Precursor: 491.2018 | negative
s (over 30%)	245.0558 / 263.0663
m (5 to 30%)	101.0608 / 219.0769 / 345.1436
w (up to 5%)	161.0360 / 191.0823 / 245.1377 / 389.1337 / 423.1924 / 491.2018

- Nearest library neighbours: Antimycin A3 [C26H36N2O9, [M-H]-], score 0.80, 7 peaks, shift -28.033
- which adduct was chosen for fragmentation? [M-H]-
- Best-fit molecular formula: C24H32N2O9
- Major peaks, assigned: 345.1436 C18H21N2O5-; 263.0663 C12H11N2O5-; 245.0558 C12H9N2O4-; 219.0769 C11H11N2O3-; 191.0823 C10H11N2O2-; 161.0360 C8H5N2O2-; 101.0608 C5H9O2-
- What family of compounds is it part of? Benzoic acids and derivatives
- Structure, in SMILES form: CC=C(NC(=O)c1cccc(NC=O)c1O)C(=O)OC(C)C(OC(=O)C(C)CC)C(CC)C(=O)O
- Instrument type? Orbitrap ID-X
- Which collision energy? 20% (normalized)
